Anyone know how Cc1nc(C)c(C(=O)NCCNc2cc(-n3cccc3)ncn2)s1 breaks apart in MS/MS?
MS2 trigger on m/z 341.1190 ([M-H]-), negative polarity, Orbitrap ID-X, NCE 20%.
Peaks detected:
30-100%: 41.998 [CNO-], 228.088 [C11H10N5O-], 341.118 [C16H17N6OS-] | 5-30%: 159.067 [C8H7N4-] | 0-5%: 112.022 [C5H6NS-]
